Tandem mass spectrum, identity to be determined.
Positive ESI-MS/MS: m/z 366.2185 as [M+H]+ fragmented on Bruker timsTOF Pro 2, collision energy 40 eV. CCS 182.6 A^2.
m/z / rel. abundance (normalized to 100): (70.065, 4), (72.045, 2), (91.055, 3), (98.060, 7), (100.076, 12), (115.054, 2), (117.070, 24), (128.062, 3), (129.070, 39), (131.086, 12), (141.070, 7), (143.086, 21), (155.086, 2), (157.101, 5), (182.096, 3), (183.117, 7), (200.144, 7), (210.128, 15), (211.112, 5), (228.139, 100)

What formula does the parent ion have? C22H28N3O2+. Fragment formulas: 228.139 C15H18NO+, 210.128 C15H16N+, 200.144 C14H18N+, 143.086 C11H11+, 131.086 C10H11+, 129.070 C10H9+, 117.070 C9H9+, 100.076 C5H10NO+. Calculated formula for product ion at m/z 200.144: C14H18N+. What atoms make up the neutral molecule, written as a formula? C22H27N3O2. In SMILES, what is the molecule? Cc1noc(C2CC2)c1NC(=O)N1CCCC1C1CCCc2ccccc21.
